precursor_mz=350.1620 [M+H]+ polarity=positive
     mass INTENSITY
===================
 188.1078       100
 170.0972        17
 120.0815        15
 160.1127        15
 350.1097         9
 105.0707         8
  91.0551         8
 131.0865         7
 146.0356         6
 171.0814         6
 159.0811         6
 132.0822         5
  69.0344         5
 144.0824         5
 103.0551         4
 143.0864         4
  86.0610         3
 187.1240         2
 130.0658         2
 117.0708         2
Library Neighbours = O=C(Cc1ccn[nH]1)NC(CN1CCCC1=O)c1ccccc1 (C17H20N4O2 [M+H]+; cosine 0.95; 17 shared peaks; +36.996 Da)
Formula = C19H19N5O2
Fragments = 188.1078 C12H14NO+; 170.0972 C12H12N+; 120.0815 C8H10N+
Diagnostic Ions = 91.0551 = benzyl/tropylium
Groups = amide; lactam; benzene ring
Name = N-[2-(2-oxopyrrolidin-1-yl)-1-phenylethyl]-1H-1,2,3-benzotriazole-7-carboxamide
Smiles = O=C(NC(CN1CCCC1=O)c1ccccc1)c1cccc2nn[nH]c12
Instrument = Bruker timsTOF Pro 2
Collision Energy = 40 eV
Ccs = 182.8
